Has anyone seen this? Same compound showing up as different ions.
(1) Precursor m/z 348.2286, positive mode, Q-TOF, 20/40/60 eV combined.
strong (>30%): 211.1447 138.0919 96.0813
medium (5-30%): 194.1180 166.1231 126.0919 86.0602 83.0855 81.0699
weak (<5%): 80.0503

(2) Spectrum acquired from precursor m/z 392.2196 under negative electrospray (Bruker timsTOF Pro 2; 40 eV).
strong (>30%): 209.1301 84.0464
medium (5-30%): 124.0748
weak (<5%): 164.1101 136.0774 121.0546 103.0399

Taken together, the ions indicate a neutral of 347.2213 from 348.2286 as [M+H]+; 347.2214 from 392.2196 as [M+HCOO]-.
FORMULA	C19H29N3O3
FRAGMENTS	from the [M+H]+ precursor, 211.1447 C11H19N2O2+, 166.1231 C10H16NO+, 138.0919 C8H12NO+, 126.0919 C7H12NO+, 96.0813 C6H10N+
SMILES	Cc1noc(C)c1C(C)(C)NC(=O)C1CCC(NC(=O)C2CC2)CC1
NAME	4-cyclopropaneamido-N-[2-(3,5-dimethyl-1,2-oxazol-4-yl)propan-2-yl]cyclohexane-1-carboxamide
